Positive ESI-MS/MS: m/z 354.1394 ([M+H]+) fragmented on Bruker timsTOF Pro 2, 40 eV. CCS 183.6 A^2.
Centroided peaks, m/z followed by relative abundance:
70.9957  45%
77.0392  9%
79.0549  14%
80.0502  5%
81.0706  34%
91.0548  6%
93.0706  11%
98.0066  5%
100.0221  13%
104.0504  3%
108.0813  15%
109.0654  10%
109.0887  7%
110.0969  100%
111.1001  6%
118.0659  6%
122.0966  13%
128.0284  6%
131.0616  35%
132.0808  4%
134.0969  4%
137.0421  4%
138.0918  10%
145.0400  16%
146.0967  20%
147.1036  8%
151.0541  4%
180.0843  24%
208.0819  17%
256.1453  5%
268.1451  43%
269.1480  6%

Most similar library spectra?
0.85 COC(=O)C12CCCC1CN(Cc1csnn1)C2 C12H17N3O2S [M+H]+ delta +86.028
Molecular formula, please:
C18H19N5OS
Peaks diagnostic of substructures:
77.0392 = phenyl
Structure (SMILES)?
c1ccc(-c2noc(C34CCCC3CN(Cc3csnn3)C4)n2)cc1
